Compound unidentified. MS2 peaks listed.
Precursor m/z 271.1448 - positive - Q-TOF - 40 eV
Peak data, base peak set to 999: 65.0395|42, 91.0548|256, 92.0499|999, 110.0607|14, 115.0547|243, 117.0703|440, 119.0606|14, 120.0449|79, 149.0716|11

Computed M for [M+H]+: 271.1448 - 1.0073 = 270.1375
19 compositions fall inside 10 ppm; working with C16H18N2O2 (+2.6 ppm; RDBE 9).
Identify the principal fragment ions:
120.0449 C7H6NO+, loss of C9H13NO
117.0703 C9H9+, loss of C7H10N2O2
115.0547 C9H7+, loss of C7H12N2O2
92.0499 C6H6N+, loss of C10H13NO2
91.0548 C7H7+, loss of C9H12N2O2; benzyl/tropylium
Substructures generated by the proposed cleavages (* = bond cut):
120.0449 *C(=O)c1cccc(C)n1
117.0703 *CC(*)Cc1ccccc1
115.0547 *CC(*)Cc1ccccc1
92.0499 *c1cccc(C)n1
Verdict: Cc1cccc(C(=O)NCC(O)Cc2ccccc2)n1 (formula C16H18N2O2).
